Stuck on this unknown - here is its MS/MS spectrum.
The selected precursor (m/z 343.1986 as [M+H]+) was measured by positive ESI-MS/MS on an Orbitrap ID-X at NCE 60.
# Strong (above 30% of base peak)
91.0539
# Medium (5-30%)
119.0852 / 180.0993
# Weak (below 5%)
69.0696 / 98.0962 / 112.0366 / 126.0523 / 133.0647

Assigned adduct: [M+H]+. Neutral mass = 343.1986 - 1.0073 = 342.1913 Da.
Tolerance 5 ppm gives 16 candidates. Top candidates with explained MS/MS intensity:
C16H30N4S2 +0.4 ppm, 97%
C16H22N8O -1.0 ppm, 100%
C18H25F3N2O -1.7 ppm, 100%
C15H26N4O5 +2.9 ppm, 98%
C13H23FN8O2 -4.3 ppm, 100%
C18H25F3N2O and C16H22N8O tie on the fragments. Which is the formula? C18H25F3N2O (-1.7 ppm, RDBE 6).
Working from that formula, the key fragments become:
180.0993 C8H13F3N+, loss of C10H13NO
119.0852 C9H11+, loss of C9H15F3N2O
98.0962 C6H12N+, loss of C12H14F3NO
91.0539 C7H7+, loss of C11H19F3N2O; benzyl/tropylium
Result: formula C18H25F3N2O, SMILES CCC(C(=O)NCC1CCN(CC(F)(F)F)CC1)c1ccccc1
